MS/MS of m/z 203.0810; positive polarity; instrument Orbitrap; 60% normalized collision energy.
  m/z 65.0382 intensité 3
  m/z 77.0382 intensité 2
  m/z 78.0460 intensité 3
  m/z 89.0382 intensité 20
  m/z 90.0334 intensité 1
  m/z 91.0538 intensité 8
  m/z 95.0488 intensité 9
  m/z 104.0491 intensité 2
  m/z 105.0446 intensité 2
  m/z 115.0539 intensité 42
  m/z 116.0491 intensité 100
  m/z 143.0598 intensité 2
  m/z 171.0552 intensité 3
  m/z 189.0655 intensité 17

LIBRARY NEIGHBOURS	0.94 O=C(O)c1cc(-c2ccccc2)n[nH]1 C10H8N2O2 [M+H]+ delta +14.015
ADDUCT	[M+H-H2O]+
FORMULA	C11H12N2O3
PRECURSOR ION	C11H11N2O2+
GROUPS	carboxylic acid; urea; benzene ring
SMILES	C(=O)(O)c1cccc(NC(=O)NC2CC2)c1
NAME	3-[(cyclopropylcarbamoyl)amino]benzoic acid
